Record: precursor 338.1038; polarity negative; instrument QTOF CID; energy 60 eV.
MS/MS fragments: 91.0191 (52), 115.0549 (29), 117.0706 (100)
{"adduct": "[M-H]-", "formula": "C19H17NO5", "fragments": "117.0706 C9H9-; 115.0549 C9H7-; 91.0191 C6H3O-", "smiles": "O=C(O)C1CN(C(=O)c2cccc3c2OCO3)CC1c1ccccc1", "name": "(3S,4R)-1-(1,3-dioxaindane-4-carbonyl)-4-phenylpyrrolidine-3-carboxylic acid"}
